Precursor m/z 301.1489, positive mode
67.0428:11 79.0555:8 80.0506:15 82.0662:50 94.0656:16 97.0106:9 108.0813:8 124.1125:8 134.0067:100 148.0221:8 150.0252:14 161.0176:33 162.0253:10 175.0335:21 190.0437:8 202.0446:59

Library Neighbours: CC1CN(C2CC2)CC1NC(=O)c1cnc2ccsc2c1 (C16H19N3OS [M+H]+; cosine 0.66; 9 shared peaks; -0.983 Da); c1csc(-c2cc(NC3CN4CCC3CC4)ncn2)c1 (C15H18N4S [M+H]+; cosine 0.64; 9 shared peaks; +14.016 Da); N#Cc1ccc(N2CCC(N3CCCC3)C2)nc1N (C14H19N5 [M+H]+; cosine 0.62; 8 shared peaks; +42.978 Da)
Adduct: [M+H]+
Formula: C16H20N4S
Fragments: 202.0446 C10H8N3S+, 175.0335 C9H7N2S+, 162.0253 C8H6N2S+, 161.0176 C8H5N2S+, 94.0656 C6H8N+, 82.0662 C5H8N+, 80.0506 C5H6N+, 67.0428 C4H5N+
Smiles: CC1CC(Nc2cncc(-c3cccs3)n2)CN1C1CC1
Name: N-(1-cyclopropyl-5-methylpyrrolidin-3-yl)-6-(thiophen-2-yl)pyrazin-2-amine
Instrument: Bruker timsTOF Pro 2
Collision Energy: 60 eV
Ccs: 166.8
